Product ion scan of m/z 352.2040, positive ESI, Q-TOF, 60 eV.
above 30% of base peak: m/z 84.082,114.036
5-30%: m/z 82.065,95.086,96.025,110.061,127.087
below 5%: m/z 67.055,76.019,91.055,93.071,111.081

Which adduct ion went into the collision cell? [M+H]+. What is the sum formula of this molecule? C18H26FN3O3. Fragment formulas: 127.087 C6H11N2O+; 114.036 C5H5FNO+; 110.061 C6H8NO+; 96.025 C5H3FN+; 95.086 C7H11+; 84.082 C5H10N+; 82.065 C5H8N+. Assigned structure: O(c1ncccc1F)C1CCN(C(=O)NC2CCOC(CC)C2)CC1.
